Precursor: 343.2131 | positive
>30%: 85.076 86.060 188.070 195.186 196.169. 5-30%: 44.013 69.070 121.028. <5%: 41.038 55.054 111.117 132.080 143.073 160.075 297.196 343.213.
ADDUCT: [M+H]+
NEUTRAL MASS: 342.2056
FORMULA: C19H26N4O2
FRAGMENTS: 196.169 C12H22NO+; 86.060 C4H8NO+; 69.070 C5H9+; 55.054 C4H7+; 44.013 CH2NO+
RDBE: 9
SMILES: c1ccc2c(=O)n(CCCC(=O)NC3CCCC(C)C3C)nnc2c1
INSTRUMENT: Orbitrap ID-X
COLLISION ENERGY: stepped or merged NCE 15/20/60
